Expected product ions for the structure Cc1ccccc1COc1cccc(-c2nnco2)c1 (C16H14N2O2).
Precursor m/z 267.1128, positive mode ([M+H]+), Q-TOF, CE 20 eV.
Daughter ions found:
faint (below 5%)	105.0339, 121.0293, 225.0913
moderate (5-30%)	162.0431
intense (above 30% of base peak)	105.0702, 147.0560, 163.0509, 175.0509, 267.1137
CCS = 158.8
